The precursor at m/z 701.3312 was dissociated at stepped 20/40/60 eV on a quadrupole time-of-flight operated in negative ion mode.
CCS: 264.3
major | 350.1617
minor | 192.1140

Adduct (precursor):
[2M-H]-
Formula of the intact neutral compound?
C19H21N5O2
What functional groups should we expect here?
amide, methoxy, nitrile, benzene ring, pyrrolidine
Deduced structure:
COCc1n[nH]c(C2CN(C(=O)c3ccc(C#N)cc3)CC2C2CC2)n1
What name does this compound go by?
4-[(3R,4R)-3-cyclopropyl-4-[3-(methoxymethyl)-1H-1,2,4-triazol-5-yl]pyrrolidine-1-carbonyl]benzonitrile
